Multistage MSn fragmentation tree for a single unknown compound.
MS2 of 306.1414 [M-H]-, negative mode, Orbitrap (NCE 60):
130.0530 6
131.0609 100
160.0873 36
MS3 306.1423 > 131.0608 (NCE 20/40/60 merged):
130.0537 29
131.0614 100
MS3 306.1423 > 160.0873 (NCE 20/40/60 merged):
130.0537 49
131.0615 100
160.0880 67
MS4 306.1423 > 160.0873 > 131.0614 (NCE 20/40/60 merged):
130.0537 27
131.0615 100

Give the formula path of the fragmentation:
C16H18F2N3O- -(C8H11F2NO)-> C8H7N2-
C16H18F2N3O- -(C7H8F2O)-> C9H10N3- -(CH3N)-> C8H7N2-
1. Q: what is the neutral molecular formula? C16H19F2N3O
2. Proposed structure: O=C(NCCc1nc2ccccc2[nH]1)C1CCCC(F)(F)C1
